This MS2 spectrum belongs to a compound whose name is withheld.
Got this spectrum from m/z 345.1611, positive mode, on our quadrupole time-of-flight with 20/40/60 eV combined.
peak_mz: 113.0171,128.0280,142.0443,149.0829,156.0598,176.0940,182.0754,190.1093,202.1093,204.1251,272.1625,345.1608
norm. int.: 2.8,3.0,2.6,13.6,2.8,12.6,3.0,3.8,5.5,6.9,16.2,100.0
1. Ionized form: [M+H]+
2. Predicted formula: C15H20N8S
3. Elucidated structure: CCc1nnc2ccc(N3CCCN(c4nc(C)ns4)CC3)nn12
4. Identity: 1-{3-ethyl-[1,2,4]triazolo[4,3-b]pyridazin-6-yl}-4-(3-methyl-1,2,4-thiadiazol-5-yl)-1,4-diazepane
